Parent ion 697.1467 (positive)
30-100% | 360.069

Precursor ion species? [2M+Na]+
Identify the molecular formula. C16H16FNO4S
Parent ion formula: C32H32F2N2NaO8S2+
Which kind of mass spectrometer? Bruker timsTOF Pro 2
CE: 60 eV
Collision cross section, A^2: 250.4
